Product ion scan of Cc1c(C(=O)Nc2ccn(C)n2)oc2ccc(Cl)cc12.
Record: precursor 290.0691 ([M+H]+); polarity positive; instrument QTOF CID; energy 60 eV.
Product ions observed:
75.023 23
77.038 16 C6H5+
96.056 37 C4H6N3+
101.039 75 C8H5+
102.046 100 C8H6+
124.051 28 C5H6N3O+
137.015 55 C8H6Cl+
149.015 16 C9H6Cl+
165.011 20 C9H6ClO+
193.005 25 C10H6ClO2+
